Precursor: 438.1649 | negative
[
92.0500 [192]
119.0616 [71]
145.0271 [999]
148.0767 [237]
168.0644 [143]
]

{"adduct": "[M+HCOO]-", "formula": "C20H22F3N3O2", "fragments": "148.0767 C9H10NO-; 145.0271 C7H4F3-; 92.0500 C6H6N-", "rdbe": "10", "smiles": "CCNC(=O)c1ccc(CNC(=O)NC(C)c2ccc(C(F)(F)F)cc2)cc1", "instrument": "Bruker timsTOF Pro 2", "collision_energy": "60 eV", "ccs": "206.4"}
